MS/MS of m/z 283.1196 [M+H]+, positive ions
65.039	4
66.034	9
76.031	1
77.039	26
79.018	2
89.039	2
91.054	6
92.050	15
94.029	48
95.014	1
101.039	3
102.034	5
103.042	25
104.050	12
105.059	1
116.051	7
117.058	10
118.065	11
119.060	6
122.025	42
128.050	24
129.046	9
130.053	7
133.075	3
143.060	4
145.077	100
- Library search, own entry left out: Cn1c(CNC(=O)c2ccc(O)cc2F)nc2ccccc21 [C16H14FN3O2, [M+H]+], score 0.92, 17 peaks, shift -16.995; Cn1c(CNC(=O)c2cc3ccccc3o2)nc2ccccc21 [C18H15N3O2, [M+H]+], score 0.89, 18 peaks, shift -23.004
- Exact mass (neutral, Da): 282.1117
- Formula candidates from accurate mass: C15H14N4O2 (+2.3 ppm), C8H19FN6S2 (+9.4 ppm), C12H18N4O2S (-9.7 ppm); 25 CHNOPSFCl formulas within 10 ppm
- Which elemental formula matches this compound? C15H14N4O2
- Precursor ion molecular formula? C15H15N4O2+
- Diagnostic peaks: 77.039 = phenyl
- Please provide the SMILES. Cn1c(CNC(=O)c2ccc(O)nc2)nc2ccccc21
- MS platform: Bruker timsTOF Pro 2
- Collision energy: 60 eV
- Collision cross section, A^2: 168.3
